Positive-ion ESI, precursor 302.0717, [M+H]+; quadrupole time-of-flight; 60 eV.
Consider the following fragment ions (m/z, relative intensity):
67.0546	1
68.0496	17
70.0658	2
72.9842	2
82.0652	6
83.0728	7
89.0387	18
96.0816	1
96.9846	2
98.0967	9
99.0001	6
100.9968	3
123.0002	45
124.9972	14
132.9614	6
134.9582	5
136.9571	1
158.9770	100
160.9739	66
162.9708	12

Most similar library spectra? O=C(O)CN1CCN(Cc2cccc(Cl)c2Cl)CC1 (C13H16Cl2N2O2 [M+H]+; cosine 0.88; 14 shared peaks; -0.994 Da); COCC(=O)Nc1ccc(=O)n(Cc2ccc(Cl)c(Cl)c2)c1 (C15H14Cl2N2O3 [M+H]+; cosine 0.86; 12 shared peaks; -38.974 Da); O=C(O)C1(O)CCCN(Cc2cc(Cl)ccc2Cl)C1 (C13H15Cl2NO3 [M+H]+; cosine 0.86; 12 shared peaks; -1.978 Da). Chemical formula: C14H17Cl2NO2. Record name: N-(2-cyclopropyl-2-hydroxyethyl)-2-(3,4-dichlorophenyl)-N-methylacetamide. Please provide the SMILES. c1(CC(=O)N(C)CC(O)C2CC2)ccc(Cl)c(Cl)c1.
